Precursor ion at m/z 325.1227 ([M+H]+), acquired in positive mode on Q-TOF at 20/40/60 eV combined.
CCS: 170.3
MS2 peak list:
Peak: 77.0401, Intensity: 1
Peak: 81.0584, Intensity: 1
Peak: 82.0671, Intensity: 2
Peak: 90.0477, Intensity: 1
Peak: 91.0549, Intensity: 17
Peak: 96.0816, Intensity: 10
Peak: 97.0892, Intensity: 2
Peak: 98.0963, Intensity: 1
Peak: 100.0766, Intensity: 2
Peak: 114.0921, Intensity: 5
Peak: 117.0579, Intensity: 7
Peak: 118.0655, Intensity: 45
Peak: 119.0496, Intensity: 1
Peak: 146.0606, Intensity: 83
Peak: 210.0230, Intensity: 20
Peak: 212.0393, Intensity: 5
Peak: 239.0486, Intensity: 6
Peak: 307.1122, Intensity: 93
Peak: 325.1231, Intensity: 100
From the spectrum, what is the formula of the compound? C15H20N2O4S. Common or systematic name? 7-{[(3S,4S)-3-(hydroxymethyl)-4-methylpyrrolidin-1-yl]sulfonyl}-1,2,3,4-tetrahydroisoquinolin-1-one. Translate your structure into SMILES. O=C1NCCc2ccc(S(=O)(=O)N3CC(C)C(CO)C3)cc21.
